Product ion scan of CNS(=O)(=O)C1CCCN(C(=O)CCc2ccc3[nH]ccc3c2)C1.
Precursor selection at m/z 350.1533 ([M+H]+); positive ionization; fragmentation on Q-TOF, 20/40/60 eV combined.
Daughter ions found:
{350.1541 , 23 C17H24N3O3S+ | 319.1115 , 4 C16H19N2O3S+ | 179.0852 , 58 | 172.0756 , 22 C11H10NO+ | 148.0424 , 5 C5H10NO2S+ | 130.0653 , 100 C9H8N+ | 103.0551 , 3 | 84.0811 , 20 C5H10N+}
